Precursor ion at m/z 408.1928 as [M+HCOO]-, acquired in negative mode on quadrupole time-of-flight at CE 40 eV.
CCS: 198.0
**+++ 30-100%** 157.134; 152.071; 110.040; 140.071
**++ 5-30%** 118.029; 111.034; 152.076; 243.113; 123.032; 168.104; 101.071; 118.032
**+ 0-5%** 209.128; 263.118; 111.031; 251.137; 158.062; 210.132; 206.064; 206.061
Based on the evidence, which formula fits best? C19H26FN3O3
What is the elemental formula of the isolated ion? C20H27FN3O5-
Annotated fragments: 243.113 C14H15N2O2-, 157.134 C8H17N2O-, 152.071 C8H10NO2-, 140.071 C7H10NO2-, 123.032 C6H5NO2-, 118.029 C7H4NO-, 110.040 C6H5FN-, 101.071 C4H9N2O-
Connectivity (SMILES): CCN(CC(=O)NC(C)(C)C)C(=O)C1CC(=O)N(c2ccccc2F)C1
Can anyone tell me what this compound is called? N-tert-butyl-2-{N-ethyl-1-[1-(2-fluorophenyl)-5-oxopyrrolidin-3-yl]formamido}acetamide
